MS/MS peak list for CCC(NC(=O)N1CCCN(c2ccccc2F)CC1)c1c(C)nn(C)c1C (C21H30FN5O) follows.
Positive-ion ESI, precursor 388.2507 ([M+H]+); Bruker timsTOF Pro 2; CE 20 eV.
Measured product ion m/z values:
111.0922 (100.0) C6H11N2+
151.1234 (92.0) C9H15N2+
221.1089 (37.1) C12H14FN2O+
278.1669 (25.3) C15H21FN3O+
195.1297 (15.5) C11H16FN2+
193.0777 (8.2) C10H10FN2O+
194.1294 (2.8) C10H16N3O+
Collision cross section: 183.9
